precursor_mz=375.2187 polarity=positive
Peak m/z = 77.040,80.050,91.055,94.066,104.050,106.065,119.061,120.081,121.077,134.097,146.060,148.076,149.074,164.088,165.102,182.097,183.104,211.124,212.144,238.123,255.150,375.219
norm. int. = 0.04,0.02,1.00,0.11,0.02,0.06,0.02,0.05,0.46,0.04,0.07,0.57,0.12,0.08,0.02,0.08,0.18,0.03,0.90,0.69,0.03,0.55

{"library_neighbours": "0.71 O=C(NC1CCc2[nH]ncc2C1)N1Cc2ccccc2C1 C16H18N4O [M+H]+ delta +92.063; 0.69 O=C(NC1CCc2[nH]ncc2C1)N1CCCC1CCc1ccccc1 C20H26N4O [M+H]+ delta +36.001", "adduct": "[M+H]+", "neutral_mass": "374.2107", "candidate_formulas": "C11H29F2N8O2P (-1.3 ppm), C23H26N4O (+2.0 ppm), C14H32ClFN4O4 (+4.8 ppm), C12H28F2N6O5 (+6.7 ppm); 50 CHNOPSFCl formulas within 10 ppm", "formula": "C23H26N4O", "precursor_ion": "C23H27N4O+", "groups": "amide, aniline nitrogen, benzene ring, pyrazole", "smiles": "CCN(Cc1ccccc1)c1ccc(C(=O)NC2CCc3[nH]ncc3C2)cc1", "instrument": "Bruker timsTOF Pro 2", "collision_energy": "20/40/60 eV combined", "ccs": "203.3"}
